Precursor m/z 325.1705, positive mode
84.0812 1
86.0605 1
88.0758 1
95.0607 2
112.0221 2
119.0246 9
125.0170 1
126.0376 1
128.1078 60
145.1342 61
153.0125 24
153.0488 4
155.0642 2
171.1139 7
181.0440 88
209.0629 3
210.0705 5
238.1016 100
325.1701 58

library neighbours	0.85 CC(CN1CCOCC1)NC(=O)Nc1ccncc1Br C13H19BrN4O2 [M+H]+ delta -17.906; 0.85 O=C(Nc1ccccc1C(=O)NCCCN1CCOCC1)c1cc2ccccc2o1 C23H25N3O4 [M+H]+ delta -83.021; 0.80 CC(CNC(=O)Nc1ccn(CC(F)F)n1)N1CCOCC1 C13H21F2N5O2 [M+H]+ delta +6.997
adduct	[M+H]+
formula	C15H24N4O2S
fragments	238.1016 C11H16N3OS+; 181.0440 C8H9N2OS+; 153.0125 C6H5N2OS+; 145.1342 C7H17N2O+; 128.1078 C7H14NO+
neutral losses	C4H9NO (morpholine) to 238.1016
smiles	CCSc1ccc(NC(=O)NC(C)CN2CCOCC2)cn1
instrument	Bruker timsTOF Pro 2
collision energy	20/40/60 eV combined
ccs	183.0
